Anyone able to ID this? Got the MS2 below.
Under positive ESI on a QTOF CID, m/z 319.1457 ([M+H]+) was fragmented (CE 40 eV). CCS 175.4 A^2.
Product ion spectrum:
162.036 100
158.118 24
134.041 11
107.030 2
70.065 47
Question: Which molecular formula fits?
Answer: C17H19FN2O3
Question: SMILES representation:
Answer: CCOC(=O)CC1CCCN1C(=O)c1c[nH]c2cc(F)ccc12
